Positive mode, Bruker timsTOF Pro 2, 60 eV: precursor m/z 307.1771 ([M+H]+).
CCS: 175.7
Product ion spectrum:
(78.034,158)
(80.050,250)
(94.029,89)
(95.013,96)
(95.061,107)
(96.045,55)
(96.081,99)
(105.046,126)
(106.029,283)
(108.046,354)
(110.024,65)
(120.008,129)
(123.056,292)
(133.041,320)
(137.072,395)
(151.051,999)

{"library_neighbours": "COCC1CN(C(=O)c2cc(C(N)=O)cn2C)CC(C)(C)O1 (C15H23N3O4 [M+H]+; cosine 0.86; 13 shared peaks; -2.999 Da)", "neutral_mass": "306.1692", "formula": "C15H22N4O3", "precursor_ion": "C15H23N4O3+", "fragments": "151.051 C7H7N2O2+, 137.072 C7H9N2O+, 133.041 C7H5N2O+, 123.056 C6H7N2O+, 108.046 C6H6NO+, 106.029 C6H4NO+, 80.050 C5H6N+, 78.034 C5H4N+", "smiles": "CN1CCC2OCCN(C(=O)c3cc(C(N)=O)cn3C)C2C1"}
